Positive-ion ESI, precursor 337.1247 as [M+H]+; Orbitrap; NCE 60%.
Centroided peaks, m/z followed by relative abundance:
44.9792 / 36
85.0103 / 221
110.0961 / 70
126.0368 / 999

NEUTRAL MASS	336.1175
PRECURSOR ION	C16H22ClN4S+
FRAGMENTS	126.0368 C6H8NS+, 110.0961 C7H12N+
FORMULA	C16H21ClN4S
RDBE	8
GROUPS	tertiary amine, piperidine, pyrrolidine, pyrazole, thiazole, aryl chloride
SMILES	n1c(C)sc(CN2C3CCC2CC(n2cc(Cl)cn2)C3)c1C
